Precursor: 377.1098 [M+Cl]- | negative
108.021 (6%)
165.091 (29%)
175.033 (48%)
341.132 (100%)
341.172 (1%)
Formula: C19H22N2O2S
Smiles: CCC(C)Oc1ccc(OCCSc2nc3ccccc3[nH]2)cc1
Instrument: Orbitrap ID-X
Collision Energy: NCE 15%
